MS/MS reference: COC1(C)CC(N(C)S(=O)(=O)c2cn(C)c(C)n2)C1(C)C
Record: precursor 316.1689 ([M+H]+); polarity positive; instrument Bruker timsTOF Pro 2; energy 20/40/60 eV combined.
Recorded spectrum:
m/z & norm. int. & annotation \\
190.0652 & 100 &  \\
95.0858 & 38 & C7H11+ \\
125.1201 & 28 & C8H15N+ \\
159.0229 & 23 &  \\
124.1124 & 21 & C8H14N+ \\
110.0967 & 19 & C7H12N+ \\
284.1433 & 15 & C13H22N3O2S+ \\
127.1122 & 9 & C8H15O+ \\
93.0701 & 5 & C7H9+ \\
143.0279 & 4 & C5H7N2OS+ \\
109.0887 & 4 &  \\
316.1694 & 3 & C14H26N3O3S+ \\
161.0385 & 3 &  \\
94.0653 & 3 & C6H8N+ \\
91.0543 & 2 & C7H7+ \\
